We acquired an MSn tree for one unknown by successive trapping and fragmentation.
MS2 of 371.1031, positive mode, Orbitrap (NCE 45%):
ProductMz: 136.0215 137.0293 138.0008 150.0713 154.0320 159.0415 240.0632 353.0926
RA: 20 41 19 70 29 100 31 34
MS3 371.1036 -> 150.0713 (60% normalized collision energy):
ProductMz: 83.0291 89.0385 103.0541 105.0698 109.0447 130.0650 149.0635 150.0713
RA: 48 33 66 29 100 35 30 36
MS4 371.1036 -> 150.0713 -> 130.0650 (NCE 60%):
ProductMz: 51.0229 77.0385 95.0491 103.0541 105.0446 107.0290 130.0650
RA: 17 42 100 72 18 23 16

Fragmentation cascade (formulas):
C17H18F3N2O2S+ -(C8H9F2NO2S)-> C9H9FN+ -(FH)-> C9H8N+
What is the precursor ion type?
[M+H]+
Assigned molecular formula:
C17H17F3N2O2S
What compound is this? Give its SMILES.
c1ccc(C(F)(F)F)c(CN(C)C(=O)c2cnc(C3CCCO3)s2)c1
